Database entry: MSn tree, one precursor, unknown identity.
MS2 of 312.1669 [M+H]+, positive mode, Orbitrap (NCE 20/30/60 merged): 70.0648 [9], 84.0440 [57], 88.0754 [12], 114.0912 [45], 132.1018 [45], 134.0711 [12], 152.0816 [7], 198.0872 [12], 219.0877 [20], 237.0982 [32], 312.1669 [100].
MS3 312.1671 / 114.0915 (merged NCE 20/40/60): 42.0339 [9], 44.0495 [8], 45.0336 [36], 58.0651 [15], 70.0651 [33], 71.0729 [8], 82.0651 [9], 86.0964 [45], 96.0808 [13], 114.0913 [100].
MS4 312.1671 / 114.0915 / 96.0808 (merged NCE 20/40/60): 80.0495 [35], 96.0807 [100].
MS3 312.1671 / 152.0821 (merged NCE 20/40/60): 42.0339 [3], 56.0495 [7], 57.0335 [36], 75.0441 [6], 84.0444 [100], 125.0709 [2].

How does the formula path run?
C13H22N5O4+, minus C7H10N4O3 gives C6H12NO+, minus H2O gives C6H10N+
Formula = C13H21N5O4
Class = Purines and purine derivatives
Smiles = CN(CCO)CC(O)Cn1cnc2c1c(=O)n(C)c(=O)n2C
Name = Xanthinol
